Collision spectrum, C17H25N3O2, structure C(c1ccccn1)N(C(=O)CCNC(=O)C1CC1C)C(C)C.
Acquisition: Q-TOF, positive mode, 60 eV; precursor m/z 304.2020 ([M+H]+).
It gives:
65.039	0.05 "C5H5+"
80.050	0.07 "C5H6N+"
83.050	0.63 "C5H7O+"
92.050	1.00 "C6H6N+"
109.077	0.25 "C6H9N2+"
151.124	0.03 "C9H15N2+"
Ion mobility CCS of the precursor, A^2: 169.5
